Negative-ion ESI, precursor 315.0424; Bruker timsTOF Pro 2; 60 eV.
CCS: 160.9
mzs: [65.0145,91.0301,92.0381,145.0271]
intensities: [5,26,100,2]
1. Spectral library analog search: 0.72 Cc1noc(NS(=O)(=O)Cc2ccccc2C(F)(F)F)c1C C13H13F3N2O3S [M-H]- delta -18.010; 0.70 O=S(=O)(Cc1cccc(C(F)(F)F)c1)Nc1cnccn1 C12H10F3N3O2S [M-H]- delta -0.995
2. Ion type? [M-H]-
3. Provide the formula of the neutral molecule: C13H11F3N2O2S
4. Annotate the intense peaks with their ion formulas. 92.0381 C5H4N2-, 91.0301 C5H3N2-
5. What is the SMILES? O=S(=O)(Cc1ccccc1C(F)(F)F)Nc1ccncc1
